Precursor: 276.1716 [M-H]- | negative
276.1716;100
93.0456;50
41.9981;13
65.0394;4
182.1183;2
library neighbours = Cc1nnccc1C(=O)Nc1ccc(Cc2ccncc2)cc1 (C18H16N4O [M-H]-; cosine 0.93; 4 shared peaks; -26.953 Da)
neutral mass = 277.1790
formula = C15H23N3O2
fragments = 93.0456 C5H5N2-; 65.0394 C5H5-; 41.9981 CNO-
diagnostic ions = 41.9981 = cyanate
smiles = Cc1nnccc1C(=O)NC1(CO)CCCCCCC1
instrument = Orbitrap ID-X, MSn scans merged into one pseudo-MS2
collision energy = merged NCE 20/40/45/60
